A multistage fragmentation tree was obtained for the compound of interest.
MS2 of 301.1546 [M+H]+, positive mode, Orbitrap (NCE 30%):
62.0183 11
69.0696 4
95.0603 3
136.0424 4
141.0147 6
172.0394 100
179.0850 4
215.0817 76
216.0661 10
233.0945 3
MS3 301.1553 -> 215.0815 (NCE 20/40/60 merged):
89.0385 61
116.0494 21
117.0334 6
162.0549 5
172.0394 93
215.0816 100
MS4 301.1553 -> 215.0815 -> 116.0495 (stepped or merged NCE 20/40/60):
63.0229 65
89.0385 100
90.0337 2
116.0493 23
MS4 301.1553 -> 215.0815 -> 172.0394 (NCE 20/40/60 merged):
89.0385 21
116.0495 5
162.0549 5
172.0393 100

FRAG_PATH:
C17H21N2O3+ -(C5H10O)-> C12H11N2O2+ -(C4H5NO2)-> C8H6N+
C17H21N2O3+ -(C5H10O)-> C12H11N2O2+ -(C2H5N)-> C10H6NO2+
Question: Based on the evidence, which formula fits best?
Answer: C17H20N2O3
Question: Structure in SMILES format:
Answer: CCC1(C)COCCN1C(=O)c1ccc(-c2cnco2)cc1
